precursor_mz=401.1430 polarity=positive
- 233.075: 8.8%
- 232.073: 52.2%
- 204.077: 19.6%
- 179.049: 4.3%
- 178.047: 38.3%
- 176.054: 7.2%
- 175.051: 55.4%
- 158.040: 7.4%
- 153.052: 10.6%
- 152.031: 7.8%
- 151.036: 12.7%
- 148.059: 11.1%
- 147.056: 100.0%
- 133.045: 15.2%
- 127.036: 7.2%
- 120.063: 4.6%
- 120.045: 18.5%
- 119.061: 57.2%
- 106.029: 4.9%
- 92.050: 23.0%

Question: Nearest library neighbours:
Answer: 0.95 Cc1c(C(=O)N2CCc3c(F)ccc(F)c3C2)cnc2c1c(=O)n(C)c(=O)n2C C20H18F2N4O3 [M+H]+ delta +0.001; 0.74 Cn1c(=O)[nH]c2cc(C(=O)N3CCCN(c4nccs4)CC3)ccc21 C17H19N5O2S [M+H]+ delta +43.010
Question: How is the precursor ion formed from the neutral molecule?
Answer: [M+H]+
Question: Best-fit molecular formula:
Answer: C20H18F2N4O3
Question: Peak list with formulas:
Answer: 232.073 C11H10N3O3+, 204.077 C10H10N3O2+, 178.047 C10H6F2N+
Question: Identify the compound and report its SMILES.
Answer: Cc1c(C(=O)N2CCc3cc(F)c(F)cc3C2)cnc2c1c(=O)n(C)c(=O)n2C
Question: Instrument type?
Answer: Bruker timsTOF Pro 2
Question: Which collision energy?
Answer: 60 eV
Question: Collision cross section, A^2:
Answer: 196.7
